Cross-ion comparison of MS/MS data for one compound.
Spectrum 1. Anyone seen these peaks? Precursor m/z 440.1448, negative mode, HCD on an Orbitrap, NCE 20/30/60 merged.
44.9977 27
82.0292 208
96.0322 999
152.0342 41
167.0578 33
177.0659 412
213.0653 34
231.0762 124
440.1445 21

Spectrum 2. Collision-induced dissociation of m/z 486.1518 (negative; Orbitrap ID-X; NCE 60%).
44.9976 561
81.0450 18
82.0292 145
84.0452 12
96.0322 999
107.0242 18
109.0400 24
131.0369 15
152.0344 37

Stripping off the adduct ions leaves 441.1521 from 440.1448 as [M-H]-; 441.1536 from 486.1518 as [M+HCOO]-.
1. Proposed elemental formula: C22H23N3O7
2. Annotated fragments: from the [M-H]- precursor, 231.0762 C12H11N2O3-; 213.0653 C12H9N2O2-; 177.0659 C9H9N2O2-; 96.0322 C4H4N2O-; 82.0292 C4H4NO-
3. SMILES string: COc1cc(NC(=O)C2C3C=CC4(CN(c5cc(C)on5)C(=O)C24)O3)cc(OC)c1OC
